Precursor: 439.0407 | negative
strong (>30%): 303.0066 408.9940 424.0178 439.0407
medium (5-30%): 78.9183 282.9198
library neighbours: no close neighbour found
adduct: [M-H]-
formula: C20H17BrN4O3
precursor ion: C20H16BrN4O3-
rdbe: 14
smiles: c1(OC)cc(Nc2c(-c3ccccc3O)nc3cnc(Br)cn23)ccc1OC
instrument: Orbitrap ID-X
collision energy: NCE 30%
